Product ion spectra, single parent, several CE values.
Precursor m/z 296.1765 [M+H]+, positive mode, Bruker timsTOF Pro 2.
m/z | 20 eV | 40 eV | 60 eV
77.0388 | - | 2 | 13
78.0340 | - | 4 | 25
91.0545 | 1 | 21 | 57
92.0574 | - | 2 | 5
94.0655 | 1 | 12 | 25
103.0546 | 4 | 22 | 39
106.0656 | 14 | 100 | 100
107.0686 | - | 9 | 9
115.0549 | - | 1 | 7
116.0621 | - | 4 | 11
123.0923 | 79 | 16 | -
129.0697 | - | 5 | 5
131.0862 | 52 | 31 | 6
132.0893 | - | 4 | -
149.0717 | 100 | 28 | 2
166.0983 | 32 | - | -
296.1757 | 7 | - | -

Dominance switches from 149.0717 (C8H9N2O+) to 106.0656 (C7H8N+) across the collision energy range.
Question: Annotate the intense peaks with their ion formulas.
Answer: 166.0983 C8H12N3O+, 149.0717 C8H9N2O+, 131.0862 C10H11+, 123.0923 C7H11N2+, 116.0621 C9H8+, 106.0656 C7H8N+, 103.0546 C8H7+, 94.0655 C6H8N+
Question: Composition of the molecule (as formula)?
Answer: C18H21N3O
Question: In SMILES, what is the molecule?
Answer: O=C(NCCc1ccccn1)NC1(c2ccccc2)CCC1
Question: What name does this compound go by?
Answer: 3-(1-phenylcyclobutyl)-1-[2-(pyridin-2-yl)ethyl]urea
